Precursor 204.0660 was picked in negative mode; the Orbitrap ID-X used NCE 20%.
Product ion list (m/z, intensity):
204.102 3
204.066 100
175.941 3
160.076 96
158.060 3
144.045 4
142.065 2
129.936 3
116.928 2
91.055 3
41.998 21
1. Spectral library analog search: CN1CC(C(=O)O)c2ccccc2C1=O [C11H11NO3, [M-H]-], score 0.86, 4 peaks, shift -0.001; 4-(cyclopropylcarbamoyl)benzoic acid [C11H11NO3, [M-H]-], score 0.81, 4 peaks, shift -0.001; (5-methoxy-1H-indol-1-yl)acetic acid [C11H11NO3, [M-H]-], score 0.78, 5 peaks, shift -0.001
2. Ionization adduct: [M-H]-
3. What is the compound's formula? C11H11NO3
4. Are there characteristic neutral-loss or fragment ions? 41.998 = cyanate
5. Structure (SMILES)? CC(C(=O)O)N1Cc2ccccc2C1=O
